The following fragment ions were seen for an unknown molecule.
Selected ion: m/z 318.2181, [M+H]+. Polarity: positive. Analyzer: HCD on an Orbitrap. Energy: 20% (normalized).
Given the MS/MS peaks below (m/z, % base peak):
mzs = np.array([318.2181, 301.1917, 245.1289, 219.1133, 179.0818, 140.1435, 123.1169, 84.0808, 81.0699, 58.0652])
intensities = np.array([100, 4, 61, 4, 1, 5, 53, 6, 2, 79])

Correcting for [M+H]+, the parent compound comes out at 318.2181 - 1.0073 = 317.2108 Da.
7 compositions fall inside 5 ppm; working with C18H27N3O2 (+1.6 ppm; RDBE 7).
Major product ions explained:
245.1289 C14H17N2O2+, loss of C4H11N
140.1435 C9H18N+, loss of C9H10N2O2
123.1169 C9H15+, loss of C9H13N3O2
84.0808 C5H10N+, loss of C13H18N2O2; tetrahydropyridinium (piperidine type)
58.0652 C3H8N+, loss of C15H20N2O2
Output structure Cc1ccc(NC(=O)C(=O)NC2CC(C)(C)NC(C)(C)C2)cc1, formula C18H27N3O2.
